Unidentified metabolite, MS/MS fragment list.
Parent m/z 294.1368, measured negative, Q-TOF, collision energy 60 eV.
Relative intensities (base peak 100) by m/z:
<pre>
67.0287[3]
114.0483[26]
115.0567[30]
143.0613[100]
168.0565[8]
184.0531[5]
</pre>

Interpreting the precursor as [M-H]- gives M = 294.1368 + 1.0073, i.e. 295.1441 Da.
Mass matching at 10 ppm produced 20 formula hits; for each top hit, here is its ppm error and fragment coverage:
C8H19ClFN9 +1.6 ppm, 93%
C16H17N5O +2.6 ppm, 98%
C15H21NO5 +7.1 ppm, 91%
In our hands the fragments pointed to C16H17N5O: +2.6 ppm, RDBE 11.
Formulas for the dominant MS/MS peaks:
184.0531 C10H6N3O-, loss of C6H10N2
168.0565 C10H6N3-, loss of C6H10N2O
143.0613 C9H7N2-, loss of C7H9N3O
67.0287 C3H3N2-, loss of C13H13N3O
Best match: O=C(NCCCn1cccn1)c1c[nH]nc1-c1ccccc1 [C16H17N5O]
